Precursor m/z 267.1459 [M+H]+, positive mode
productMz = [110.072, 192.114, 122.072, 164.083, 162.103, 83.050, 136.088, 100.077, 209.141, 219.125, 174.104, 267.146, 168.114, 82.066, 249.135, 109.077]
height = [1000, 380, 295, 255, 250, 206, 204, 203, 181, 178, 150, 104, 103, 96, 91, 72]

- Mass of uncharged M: 266.1379
- Which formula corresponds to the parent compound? C12H18N4O3
- Structure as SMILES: Cc1nccc(NC2COCCC2NC(=O)CO)n1
- Instrument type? Bruker timsTOF Pro 2
- CE: 40 eV
- Collision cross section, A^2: 162.9
